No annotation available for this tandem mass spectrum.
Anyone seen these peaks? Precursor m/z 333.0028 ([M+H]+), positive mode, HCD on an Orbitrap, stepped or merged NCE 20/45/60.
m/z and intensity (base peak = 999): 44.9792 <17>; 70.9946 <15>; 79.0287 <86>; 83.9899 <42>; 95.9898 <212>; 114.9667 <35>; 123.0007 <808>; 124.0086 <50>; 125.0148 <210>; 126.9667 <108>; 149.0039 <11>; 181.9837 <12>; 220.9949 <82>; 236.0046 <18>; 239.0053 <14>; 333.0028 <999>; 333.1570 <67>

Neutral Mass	331.9957
Formula	C14H9ClN4S2
Smiles	c1(Cc2ccc(Cl)cc2)nnc2sc(-c3cccs3)nn12
